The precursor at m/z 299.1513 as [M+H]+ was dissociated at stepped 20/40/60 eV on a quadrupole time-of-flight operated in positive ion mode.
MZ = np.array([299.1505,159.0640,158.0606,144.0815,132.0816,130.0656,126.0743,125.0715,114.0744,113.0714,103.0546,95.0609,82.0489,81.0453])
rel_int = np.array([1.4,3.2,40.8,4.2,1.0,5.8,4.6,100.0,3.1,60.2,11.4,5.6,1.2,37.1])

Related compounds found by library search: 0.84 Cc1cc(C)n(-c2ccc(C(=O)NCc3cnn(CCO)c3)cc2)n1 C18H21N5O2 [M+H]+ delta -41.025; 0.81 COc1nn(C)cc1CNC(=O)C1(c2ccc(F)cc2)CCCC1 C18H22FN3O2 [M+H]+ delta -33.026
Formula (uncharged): C16H18N4O2
Annotation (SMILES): Cc1ccc2cc(C(=O)NCc3cnn(CCO)c3)[nH]c2c1
